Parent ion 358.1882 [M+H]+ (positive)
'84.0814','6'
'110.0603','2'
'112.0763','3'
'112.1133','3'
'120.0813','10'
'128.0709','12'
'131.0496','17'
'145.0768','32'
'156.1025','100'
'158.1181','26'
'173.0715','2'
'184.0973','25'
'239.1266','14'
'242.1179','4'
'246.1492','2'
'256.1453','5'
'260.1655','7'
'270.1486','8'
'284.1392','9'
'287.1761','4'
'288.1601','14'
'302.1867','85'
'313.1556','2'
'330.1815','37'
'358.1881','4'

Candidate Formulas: C15H30ClF2N3S (-2.2 ppm), C18H23N5O3 (+2.3 ppm), C14H31NO7S (-3.4 ppm), C13H29FN3O5P (-5.5 ppm); 44 CHNOPSFCl formulas within 10 ppm
Formula: C18H23N5O3
Diagnostic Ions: 84.0814 = tetrahydropyridinium (piperidine type)
Smiles: c1(CC(C(=O)N2CCCC(C(=O)OCC)C2)n2cnnn2)ccccc1
Instrument: Bruker timsTOF Pro 2
Collision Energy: 20 eV
Ccs: 184.1
